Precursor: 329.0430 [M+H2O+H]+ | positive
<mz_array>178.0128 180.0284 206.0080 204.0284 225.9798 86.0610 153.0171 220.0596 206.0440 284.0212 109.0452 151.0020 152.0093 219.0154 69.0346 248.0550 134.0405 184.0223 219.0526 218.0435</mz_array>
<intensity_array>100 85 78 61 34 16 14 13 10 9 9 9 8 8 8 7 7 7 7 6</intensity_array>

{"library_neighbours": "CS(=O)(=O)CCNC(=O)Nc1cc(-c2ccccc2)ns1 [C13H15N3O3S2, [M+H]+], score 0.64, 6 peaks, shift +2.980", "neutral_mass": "310.0246", "candidate_formulas": "C13H11FN2O2S2 (+1.8 ppm), C10H10ClF3N4S (-4.9 ppm), C6H14ClF2N4O2PS (+6.4 ppm), C14H12Cl2N2O2 (-7.8 ppm), C11H15ClO6S (-8.5 ppm); 91 CHNOPSFCl formulas within 10 ppm", "formula": "C13H11FN2O2S2", "precursor_ion": "C13H14FN2O3S2+", "fragments": "284.0212 C12H11FNO2S2+, 225.9798 C9H5FNOS2+, 180.0284 C9H7FNS+, 178.0128 C9H5FNS+, 109.0452 C7H6F+", "smiles": "N#CCCCS(=O)(=O)c1nc(-c2ccc(F)cc2)cs1", "instrument": "Bruker timsTOF Pro 2", "collision_energy": "40 eV", "ccs": "168.6"}
